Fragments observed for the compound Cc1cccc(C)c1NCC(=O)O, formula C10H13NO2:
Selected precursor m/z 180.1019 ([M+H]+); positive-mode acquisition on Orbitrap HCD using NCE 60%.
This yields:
{"mz_array": [77.0384,78.0462,79.0540,91.0540,95.0490,103.0540,104.0619,105.0697,106.0649,120.0806,121.0885,134.0963], "intensity_array": [33,20,154,22,56,90,20,254,999,469,400,113], "annotation": ["C6H5+","","","C7H7+","","C8H7+","C8H8+","C8H9+","C7H8N+","C8H10N+","C8H11N+","C9H12N+"]}
